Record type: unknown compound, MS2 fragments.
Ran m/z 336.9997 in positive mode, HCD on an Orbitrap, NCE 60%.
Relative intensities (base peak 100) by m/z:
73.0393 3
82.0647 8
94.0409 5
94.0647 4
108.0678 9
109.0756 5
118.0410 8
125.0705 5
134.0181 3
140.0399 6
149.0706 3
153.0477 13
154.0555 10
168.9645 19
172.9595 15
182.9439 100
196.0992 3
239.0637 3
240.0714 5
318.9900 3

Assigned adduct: [M+H]+. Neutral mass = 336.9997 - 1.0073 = 335.9924 Da.
Elemental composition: C14H13BrN2OS, -2.3 ppm, RDBE 9.
Working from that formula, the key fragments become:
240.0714 C14H12N2S+, loss of BrH2O
182.9439 C7H4BrO+, loss of C7H10N2S
168.9645 C7H6Br+, loss of C7H8N2OS
154.0555 C7H10N2S+, loss of C7H4BrO
153.0477 C7H9N2S+, loss of C7H5BrO
140.0399 C6H8N2S+, loss of C8H6BrO
118.0410 C8H6O+, loss of C6H8BrN2S
109.0756 C6H9N2+, loss of C8H5BrOS
108.0678 C6H8N2+, loss of C8H6BrOS
Product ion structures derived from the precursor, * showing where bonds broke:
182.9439 *C(=O)c1ccc(Br)cc1
154.0555 *CSc1nc(C)cc(C)n1
153.0477 *CSc1nc(C)cc(C)n1
140.0399 *Sc1nc(C)cc(C)n1
Formula C14H13BrN2OS - structure Cc1cc(C)nc(SCC(=O)c2ccc(Br)cc2)n1.
